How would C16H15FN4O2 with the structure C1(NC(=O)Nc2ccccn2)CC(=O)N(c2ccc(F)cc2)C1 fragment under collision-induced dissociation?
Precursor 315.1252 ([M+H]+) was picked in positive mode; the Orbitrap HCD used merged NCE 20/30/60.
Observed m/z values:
strong (>30%): 95.0600 [C5H7N2+] 121.0394 [C6H5N2O+] 138.0659 [C6H8N3O+] 178.0661 [C10H9FNO+]
medium (5-30%): 96.0440 [C5H6NO+] 122.0397 [C7H5FN+] 136.0554 [C8H7FN+] 150.0710 [C9H9FN+] 161.0708 [C9H9N2O+] 221.0721 [C11H10FN2O2+] 315.1247 [C16H16FN4O2+]
weak (<5%): 109.0445 [C7H6F+] 133.0757 [C8H9N2+] 135.0475 [C8H6FN+] 137.0707 195.0925 [C10H12FN2O+]
